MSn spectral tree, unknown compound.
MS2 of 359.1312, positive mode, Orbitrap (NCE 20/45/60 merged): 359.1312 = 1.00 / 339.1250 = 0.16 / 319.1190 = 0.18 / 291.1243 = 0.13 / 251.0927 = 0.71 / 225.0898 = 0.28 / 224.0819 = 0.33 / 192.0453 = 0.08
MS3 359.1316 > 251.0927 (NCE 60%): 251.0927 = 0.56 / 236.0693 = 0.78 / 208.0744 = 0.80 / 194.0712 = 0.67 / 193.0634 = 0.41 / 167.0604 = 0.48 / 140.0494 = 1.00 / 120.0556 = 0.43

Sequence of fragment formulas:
C18H17F2N4O2+ -(C4H6F2O)-> C14H11N4O+
Q: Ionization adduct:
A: [M+H]+
Q: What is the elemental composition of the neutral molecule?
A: C18H16F2N4O2
Q: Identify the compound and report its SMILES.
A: Cn1c(=O)[nH]c2ncc(-c3cccc(C(=O)NC4(C(F)F)CC4)c3)cc21
